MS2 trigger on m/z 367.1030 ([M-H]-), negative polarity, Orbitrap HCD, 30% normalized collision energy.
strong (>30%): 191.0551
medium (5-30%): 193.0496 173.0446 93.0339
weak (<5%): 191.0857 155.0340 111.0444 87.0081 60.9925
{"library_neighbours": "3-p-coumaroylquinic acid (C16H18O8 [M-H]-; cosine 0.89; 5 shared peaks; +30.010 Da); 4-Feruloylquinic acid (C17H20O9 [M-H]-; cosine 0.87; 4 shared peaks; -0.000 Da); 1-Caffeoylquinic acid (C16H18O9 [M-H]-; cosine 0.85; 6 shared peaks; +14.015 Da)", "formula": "C17H20O9", "neutral_losses": "C10H8O3 (a feruloyl unit) to 191.0551", "diagnostic_ions": "191.0551 = quinate", "np_class": "Shikimates and Phenylpropanoids > Phenylpropanoids (C6-C3)", "smiles": "COc1cc(C=CC(=O)OC2CC(O)(C(=O)O)CC(O)C2O)ccc1O", "name": "3-Feruloylquinic acid", "reported_from": "Coffea canephora, Artemisia annua, Prunus cerasus, Prunus avium and 18 more"}
